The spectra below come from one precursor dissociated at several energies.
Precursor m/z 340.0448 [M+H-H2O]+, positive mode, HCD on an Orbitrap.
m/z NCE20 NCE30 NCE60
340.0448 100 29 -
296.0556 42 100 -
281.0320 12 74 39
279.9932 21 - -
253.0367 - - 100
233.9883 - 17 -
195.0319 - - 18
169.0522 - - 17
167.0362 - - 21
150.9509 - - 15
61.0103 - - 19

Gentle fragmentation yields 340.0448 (C17H10NO7+) as the main ion, while stronger fragmentation makes 253.0367 (C14H7NO4+) the main ion.
- Fragment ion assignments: 296.0556 C16H10NO5+, 281.0320 C15H7NO5+, 253.0367 C14H7NO4+
- Which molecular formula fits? C17H11NO8
- Which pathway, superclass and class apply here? Alkaloids; Tyrosine alkaloids
- Name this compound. Aristolochic acid d
- Structural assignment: O1COc2c1cc(C(=O)O)c1c([N+](=O)[O-])cc3c(OC)cc(O)cc3c21
- Literature-reported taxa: Aristolochia pubescens, Aristolochia mollissima and 2 more
